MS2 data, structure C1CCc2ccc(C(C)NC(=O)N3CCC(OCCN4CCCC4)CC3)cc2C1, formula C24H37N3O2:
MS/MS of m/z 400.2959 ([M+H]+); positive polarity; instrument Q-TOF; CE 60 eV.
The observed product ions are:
84.0809	143
91.0547	86
98.0967	243
110.0605	40
115.0546	78
116.1071	128
117.0703	998
129.0702	40
130.0778	65
131.0859	365
159.1174	999
225.1595	38
